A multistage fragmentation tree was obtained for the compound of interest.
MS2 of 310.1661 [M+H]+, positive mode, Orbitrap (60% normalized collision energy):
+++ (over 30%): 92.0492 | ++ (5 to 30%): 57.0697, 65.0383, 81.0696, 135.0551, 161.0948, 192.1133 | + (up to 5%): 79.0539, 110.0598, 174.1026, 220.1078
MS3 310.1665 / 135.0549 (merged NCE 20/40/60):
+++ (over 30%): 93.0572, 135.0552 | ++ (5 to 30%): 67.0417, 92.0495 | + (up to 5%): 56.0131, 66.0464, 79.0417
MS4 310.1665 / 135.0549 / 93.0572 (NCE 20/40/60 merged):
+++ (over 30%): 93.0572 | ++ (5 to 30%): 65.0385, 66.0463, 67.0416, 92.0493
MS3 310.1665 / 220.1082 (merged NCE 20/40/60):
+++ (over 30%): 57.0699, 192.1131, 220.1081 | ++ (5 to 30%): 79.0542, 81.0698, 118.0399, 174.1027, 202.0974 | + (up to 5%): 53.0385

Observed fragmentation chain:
C17H20N5O+, minus C10H13N3 gives C7H7N2O+, minus CNO gives C6H7N+
What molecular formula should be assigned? C17H19N5O. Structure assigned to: 7-TERT-BUTYL-N-[(PYRIDIN-3-YL)METHYL]PYRAZOLO[1,5-A]PYRIMIDINE-5-CARBOXAMIDE. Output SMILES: CC(C)(C)c1cc(C(=O)NCc2cccnc2)nc2ccnn12.
